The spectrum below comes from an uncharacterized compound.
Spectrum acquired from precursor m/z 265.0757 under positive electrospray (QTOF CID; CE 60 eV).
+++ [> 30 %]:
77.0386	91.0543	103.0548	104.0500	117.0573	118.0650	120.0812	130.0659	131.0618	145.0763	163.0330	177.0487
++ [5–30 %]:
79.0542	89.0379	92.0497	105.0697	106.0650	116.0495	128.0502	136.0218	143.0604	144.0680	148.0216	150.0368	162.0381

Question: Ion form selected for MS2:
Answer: [M+H]+
Question: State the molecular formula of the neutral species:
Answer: C11H12N4O2S
Question: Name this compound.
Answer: 2-{[1-(2,5-dimethylphenyl)-1H-1,2,3,4-tetrazol-5-yl]sulfanyl}acetic acid
Question: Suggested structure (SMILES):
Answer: Cc1ccc(C)c(-n2nnnc2SCC(=O)O)c1
